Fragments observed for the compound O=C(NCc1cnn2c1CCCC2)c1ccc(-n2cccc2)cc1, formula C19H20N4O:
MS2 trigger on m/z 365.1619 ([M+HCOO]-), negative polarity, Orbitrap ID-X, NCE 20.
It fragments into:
strong (>30%): 44.9977
medium (5-30%): 61.9878 319.1555 [C19H19N4O-]
